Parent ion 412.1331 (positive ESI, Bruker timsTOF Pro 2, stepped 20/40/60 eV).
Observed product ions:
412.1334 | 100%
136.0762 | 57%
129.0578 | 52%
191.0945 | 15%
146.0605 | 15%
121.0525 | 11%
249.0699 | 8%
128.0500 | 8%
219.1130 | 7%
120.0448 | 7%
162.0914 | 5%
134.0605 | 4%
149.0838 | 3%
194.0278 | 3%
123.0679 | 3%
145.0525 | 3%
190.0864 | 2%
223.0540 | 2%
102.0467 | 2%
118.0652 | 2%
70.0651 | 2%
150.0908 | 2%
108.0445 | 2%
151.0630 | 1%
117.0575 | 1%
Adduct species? [M+H]+. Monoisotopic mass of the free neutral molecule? 411.1253. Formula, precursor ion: C21H22N3O4S+. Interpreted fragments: 219.1130 C12H15N2O2+, 191.0945 C11H13NO2+, 146.0605 C9H8NO+, 136.0762 C8H10NO+, 129.0578 C9H7N+, 128.0500 C9H6N+, 121.0525 C7H7NO+, 120.0448 C7H6NO+. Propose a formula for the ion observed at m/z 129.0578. C9H7N+. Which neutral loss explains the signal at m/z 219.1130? C9H7NO2S. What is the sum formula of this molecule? C21H21N3O4S. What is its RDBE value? 13. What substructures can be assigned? lactam; methoxy; sulfonamide; benzene ring; pyridine. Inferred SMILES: n1ccc2c(S(=O)(=O)N(C)C3CCN(c4ccccc4OC)C3=O)cccc2c1.
